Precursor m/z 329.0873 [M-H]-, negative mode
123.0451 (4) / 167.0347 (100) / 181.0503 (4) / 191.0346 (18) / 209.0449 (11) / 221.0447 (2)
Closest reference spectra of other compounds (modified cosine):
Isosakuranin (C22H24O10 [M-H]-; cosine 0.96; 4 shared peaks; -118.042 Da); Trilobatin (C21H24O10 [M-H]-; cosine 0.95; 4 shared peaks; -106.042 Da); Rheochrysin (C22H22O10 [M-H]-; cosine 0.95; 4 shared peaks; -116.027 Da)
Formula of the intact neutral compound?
C14H18O9
Peak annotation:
209.0449 C10H9O5-, 191.0346 C10H7O4-, 167.0347 C8H7O4-
State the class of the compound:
Organic oxygen compounds > Organooxygen compounds > Carbohydrates and carbohydrate conjugates
Which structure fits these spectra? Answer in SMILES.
CC(=O)c1c(O)cc(OC2OC(CO)C(O)C(O)C2O)cc1O
Identify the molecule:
Phloracetophenone 4'-O-glucoside
Instrument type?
Orbitrap ID-X
CE:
NCE 30
